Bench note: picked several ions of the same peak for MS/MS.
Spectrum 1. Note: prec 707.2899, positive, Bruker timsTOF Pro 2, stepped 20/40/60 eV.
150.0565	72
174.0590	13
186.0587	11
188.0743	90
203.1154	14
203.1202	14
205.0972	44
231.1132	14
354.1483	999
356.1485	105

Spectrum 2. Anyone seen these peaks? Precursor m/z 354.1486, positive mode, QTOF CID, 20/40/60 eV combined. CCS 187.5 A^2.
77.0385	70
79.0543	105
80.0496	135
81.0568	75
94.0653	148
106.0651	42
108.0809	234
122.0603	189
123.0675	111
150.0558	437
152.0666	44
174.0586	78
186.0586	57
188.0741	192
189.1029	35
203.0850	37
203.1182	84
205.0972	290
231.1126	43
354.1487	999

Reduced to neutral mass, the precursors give 353.1413 from 707.2899 as [2M+H]+; 353.1413 from 354.1486 as [M+H]+.
FORMULA: C16H23N3O4S
FRAGMENTS: from the [2M+H]+ precursor, 354.1483 C16H24N3O4S+, 205.0972 C11H13N2O2+, 188.0743 C8H14NO2S+, 150.0565 C8H8NO2+
SMILES: CCc1cc(C(=O)NC2C3CC2N(CCS(C)(=O)=O)C3)cc(=O)[nH]1
